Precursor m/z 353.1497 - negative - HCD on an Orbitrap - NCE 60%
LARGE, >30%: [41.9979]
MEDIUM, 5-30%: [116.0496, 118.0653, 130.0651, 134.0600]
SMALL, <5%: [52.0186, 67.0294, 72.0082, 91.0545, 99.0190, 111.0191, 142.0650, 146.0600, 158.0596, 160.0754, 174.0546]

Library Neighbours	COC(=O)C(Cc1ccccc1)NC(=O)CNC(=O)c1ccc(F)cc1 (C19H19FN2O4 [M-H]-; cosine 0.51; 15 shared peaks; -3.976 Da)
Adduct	[M-H]-
Formula	C20H22N2O4
Fragments	174.0546 C10H8NO2-; 134.0600 C8H8NO-; 130.0651 C9H8N-; 118.0653 C8H8N-; 116.0496 C8H6N-; 91.0545 C7H7-; 41.9979 CNO-
Groups	ester, amide, methoxy, benzene ring
Smiles	COC(=O)C(Cc1ccccc1)NC(=O)CNC(=O)c1ccc(C)cc1
